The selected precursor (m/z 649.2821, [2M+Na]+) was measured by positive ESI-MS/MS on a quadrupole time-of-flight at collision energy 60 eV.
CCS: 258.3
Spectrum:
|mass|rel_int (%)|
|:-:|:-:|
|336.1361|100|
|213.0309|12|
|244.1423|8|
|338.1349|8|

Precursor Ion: C28H46N6NaO6S2+
Formula: C14H23N3O3S
Rdbe: 5
Smiles: C1CN(CCNC(=O)NC2C3C4CCC(C4)C23)S(=O)(=O)C1
